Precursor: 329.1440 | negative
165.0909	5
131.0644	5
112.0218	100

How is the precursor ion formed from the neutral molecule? [M-H]-
Exact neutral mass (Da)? 330.1514
Give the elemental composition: C17H22N4OS
Annotate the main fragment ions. 112.0218 C5H6NS-
Compound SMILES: Cc1cscc1NC(=O)NCC1CCN(C)C1c1cccnc1
Identify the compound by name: 3-{[(2R,3S)-1-methyl-2-(pyridin-3-yl)pyrrolidin-3-yl]methyl}-1-(4-methylthiophen-3-yl)urea
Instrument: Bruker timsTOF Pro 2
Energy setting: 40 eV
CCS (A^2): 181.6
